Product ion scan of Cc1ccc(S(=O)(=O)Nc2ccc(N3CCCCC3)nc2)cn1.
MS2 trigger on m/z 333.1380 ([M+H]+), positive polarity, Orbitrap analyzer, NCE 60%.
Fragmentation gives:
{"Mz": [134.0713,150.1152,177.1262,107.0604,176.1184,121.0635,108.0556,121.0760,148.0870,149.1075,135.0917,135.0792,108.0683,81.0447,94.0526,80.0495],
 "int": [100,80,67,23,20,18,14,13,10,10,8,7,5,4,4,4]}
